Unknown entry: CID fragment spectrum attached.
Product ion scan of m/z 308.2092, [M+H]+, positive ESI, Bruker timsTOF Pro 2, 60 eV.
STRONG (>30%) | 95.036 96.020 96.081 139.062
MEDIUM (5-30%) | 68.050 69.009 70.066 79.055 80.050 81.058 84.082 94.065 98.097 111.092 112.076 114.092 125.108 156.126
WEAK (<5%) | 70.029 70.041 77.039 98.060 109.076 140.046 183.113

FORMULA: C15H25N5O2
SMILES: CN1CCC2OCCN(C(=O)c3ncn(C(C)(C)C)n3)C2C1
